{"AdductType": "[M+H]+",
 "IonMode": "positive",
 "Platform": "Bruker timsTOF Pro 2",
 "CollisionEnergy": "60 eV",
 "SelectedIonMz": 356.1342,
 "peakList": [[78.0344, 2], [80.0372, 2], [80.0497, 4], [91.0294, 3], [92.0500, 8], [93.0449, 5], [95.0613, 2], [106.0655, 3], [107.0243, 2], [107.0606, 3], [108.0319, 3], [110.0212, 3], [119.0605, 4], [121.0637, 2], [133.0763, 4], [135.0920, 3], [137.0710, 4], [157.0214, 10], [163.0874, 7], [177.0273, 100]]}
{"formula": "C15H16F3N5O2", "smiles": "O=C(Nc1ccc(N2CCOCC2)cn1)c1cnn(CC(F)(F)F)c1", "name": "N-[5-(morpholin-4-yl)pyridin-2-yl]-1-(2,2,2-trifluoroethyl)-1H-pyrazole-4-carboxamide"}
